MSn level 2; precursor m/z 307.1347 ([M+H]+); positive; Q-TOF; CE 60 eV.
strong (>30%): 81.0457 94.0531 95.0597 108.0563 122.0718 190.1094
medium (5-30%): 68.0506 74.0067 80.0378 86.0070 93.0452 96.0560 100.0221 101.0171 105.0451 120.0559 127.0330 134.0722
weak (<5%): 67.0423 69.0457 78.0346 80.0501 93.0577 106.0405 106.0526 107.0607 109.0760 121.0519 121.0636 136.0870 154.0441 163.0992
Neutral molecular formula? C13H18N6OS. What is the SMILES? COCCc1nsc(N2CCN(c3ccnnc3)CC2)n1.
